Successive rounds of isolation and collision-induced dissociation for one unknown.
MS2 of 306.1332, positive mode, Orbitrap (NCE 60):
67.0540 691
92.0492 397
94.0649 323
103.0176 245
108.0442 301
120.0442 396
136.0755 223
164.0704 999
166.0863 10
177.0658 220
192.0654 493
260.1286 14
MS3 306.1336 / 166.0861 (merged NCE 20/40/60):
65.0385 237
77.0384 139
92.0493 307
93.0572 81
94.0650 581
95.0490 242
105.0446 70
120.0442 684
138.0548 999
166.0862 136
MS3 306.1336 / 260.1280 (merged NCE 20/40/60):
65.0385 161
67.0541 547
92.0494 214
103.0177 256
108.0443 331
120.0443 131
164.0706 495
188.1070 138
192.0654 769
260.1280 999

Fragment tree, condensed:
C16H20NO5+, minus C7H8O3 gives C9H12NO2+
C16H20NO5+, minus CH2O2 gives C15H18NO3+
1. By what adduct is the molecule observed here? [M+H]+
2. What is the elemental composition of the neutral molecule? C16H19NO5
3. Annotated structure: CCOC(=O)c1ccc(NC(=O)C2CCC(C(=O)O)C2)cc1
